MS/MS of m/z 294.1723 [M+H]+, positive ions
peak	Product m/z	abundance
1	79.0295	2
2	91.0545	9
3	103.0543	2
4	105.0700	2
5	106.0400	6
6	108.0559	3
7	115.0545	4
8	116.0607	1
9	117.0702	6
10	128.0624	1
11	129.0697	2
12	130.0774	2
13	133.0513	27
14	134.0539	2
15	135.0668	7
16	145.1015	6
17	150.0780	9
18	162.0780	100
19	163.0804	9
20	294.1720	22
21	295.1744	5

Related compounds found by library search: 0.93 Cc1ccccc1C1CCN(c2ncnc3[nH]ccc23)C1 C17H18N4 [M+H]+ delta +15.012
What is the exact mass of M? 293.1640
From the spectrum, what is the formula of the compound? C17H19N5
Main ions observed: 162.0780 C7H8N5+, 150.0780 C6H8N5+, 133.0513 C6H5N4+
Double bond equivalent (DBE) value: 11
Substructures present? benzene ring, imidazole, pyrimidine
Translate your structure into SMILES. Cn1cnc2c(NCCC3(c4ccccc4)CC3)ncnc21
Which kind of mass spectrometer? Bruker timsTOF Pro 2
CE: 20/40/60 eV combined
Collision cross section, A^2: 166.7
